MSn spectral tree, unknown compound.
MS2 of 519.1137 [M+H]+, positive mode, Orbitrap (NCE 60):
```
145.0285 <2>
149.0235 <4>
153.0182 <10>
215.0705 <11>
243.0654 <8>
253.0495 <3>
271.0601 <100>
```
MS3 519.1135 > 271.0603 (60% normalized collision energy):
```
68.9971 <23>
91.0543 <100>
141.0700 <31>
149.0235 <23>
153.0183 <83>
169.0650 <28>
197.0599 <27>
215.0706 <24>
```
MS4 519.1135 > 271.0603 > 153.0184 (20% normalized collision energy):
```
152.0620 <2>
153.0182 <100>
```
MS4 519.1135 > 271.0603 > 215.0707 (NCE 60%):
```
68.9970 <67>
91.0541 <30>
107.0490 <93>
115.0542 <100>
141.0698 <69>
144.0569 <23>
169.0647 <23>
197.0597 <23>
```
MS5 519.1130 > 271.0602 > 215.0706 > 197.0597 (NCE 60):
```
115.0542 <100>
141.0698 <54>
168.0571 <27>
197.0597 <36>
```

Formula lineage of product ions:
C24H23O13+ -(C9H12O8)-> C15H11O5+ -(C8H6O)-> C7H5O4+
C24H23O13+ -(C9H12O8)-> C15H11O5+ -(C2O2)-> C13H11O3+ -(H2O)-> C13H9O2+
Q: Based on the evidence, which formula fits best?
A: C24H22O13
Q: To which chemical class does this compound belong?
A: Isoflavonoids / Isoflavonoid O-glycosides
Q: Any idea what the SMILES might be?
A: O=C(O)CC(=O)OCC1OC(Oc2cc(O)c3c(=O)c(-c4ccc(O)cc4)coc3c2)C(O)C(O)C1O
Q: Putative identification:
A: Malonylgenistin
Q: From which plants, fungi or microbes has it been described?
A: Glycine max, Pueraria montana, Lupinus albus, among others
